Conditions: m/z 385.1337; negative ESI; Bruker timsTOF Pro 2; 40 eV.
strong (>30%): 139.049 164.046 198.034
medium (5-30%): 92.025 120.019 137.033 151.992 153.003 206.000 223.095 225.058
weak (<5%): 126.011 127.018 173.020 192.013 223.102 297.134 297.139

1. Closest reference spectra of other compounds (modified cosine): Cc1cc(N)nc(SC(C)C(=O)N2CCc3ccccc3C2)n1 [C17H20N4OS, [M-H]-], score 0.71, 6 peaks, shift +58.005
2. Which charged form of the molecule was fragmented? [M-H]-
3. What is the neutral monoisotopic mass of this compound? 386.1413
4. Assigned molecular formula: C19H22N4O3S
5. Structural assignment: CCOC(=O)c1cnc(SC(C)C(=O)N2CCc3ccccc3C2)nc1N
